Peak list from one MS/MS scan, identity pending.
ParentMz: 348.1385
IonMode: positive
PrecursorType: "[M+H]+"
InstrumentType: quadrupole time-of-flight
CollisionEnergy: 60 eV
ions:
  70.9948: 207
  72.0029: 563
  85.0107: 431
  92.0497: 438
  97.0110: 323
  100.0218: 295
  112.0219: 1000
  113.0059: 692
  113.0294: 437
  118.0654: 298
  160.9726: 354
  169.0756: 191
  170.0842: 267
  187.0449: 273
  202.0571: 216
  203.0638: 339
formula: C17H21N3O3S
smiles: c1(NCc2nc(C)cs2)cccc(C(=O)N2CCOC(OC)C2)c1
